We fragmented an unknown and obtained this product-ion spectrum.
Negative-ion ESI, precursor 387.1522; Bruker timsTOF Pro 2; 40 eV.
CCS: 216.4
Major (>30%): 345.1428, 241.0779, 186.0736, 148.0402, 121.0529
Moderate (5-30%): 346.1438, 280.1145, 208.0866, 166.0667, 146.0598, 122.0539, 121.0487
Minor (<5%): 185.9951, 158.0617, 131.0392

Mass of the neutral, [M-H]- basis: 387.1522 + 1.0073 = 388.1595 Da
Of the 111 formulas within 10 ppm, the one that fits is C21H22F2N2O3 (-1.0 ppm, RDBE 11).
Fragment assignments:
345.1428 C19H19F2N2O2-, loss of ketene (C2H2O)
241.0779 C14H10FN2O-, loss of C7H11FO2
186.0736 C9H10F2NO-, loss of C12H11NO2
148.0402 C8H6NO2-, loss of C13H15F2NO
121.0529 C7H7NO-, loss of C14H14F2NO2
Output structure c1cc(C)c(OCC(F)F)cc1NC(=O)C1Cc2ccccc2CN1C(C)=O, formula C21H22F2N2O3.
